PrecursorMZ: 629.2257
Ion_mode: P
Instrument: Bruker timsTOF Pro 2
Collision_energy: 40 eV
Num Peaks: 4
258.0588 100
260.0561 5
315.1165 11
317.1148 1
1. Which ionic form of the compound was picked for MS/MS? [2M+H]+
2. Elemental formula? C17H18N2O2S
3. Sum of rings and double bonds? 10
4. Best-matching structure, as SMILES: c1(NC(=O)c2sccc2C)cc(C(=O)NC2CC2)ccc1C
